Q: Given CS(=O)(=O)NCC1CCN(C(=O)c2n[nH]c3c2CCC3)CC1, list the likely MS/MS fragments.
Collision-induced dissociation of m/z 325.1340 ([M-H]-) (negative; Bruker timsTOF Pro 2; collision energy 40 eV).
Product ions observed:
```
> 78.9741,14
> 78.9886,4
> 93.9976,100
> 105.0460,5
> 106.0425,2
> 107.0616,8
> 150.0676,19
> 191.0866,55
> 230.1277,4
> 247.1552,15
> 325.1344,7
```
